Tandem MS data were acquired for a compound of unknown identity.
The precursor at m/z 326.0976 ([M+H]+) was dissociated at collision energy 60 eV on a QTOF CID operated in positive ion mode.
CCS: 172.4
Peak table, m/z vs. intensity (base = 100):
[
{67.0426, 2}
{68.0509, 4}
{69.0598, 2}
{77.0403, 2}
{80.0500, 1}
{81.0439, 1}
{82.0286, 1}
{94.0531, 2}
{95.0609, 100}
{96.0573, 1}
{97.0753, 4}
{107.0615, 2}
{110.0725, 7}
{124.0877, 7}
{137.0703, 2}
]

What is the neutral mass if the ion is [M+H]+? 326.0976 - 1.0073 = 325.0903 Da.
Mass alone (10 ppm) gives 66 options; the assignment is C14H16FN3O3S, error +2.1 ppm, RDBE 8.
Identify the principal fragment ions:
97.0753 C5H9N2+, loss of C9H8FNO3S
95.0609 C5H7N2+, loss of C9H10FNO3S
68.0509 C4H6N+, loss of C10H11FN2O3S
Parts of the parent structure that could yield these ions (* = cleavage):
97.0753 *Cc1cnn(C)c1
95.0609 *Cc1cnn(C)c1
Verdict: 2-(4-fluorobenzenesulfonyl)-N-methyl-N-[(1-methyl-1H-pyrazol-4-yl)methyl]acetamide, formula C14H16FN3O3S, SMILES CN(Cc1cnn(C)c1)C(=O)CS(=O)(=O)c1ccc(F)cc1.
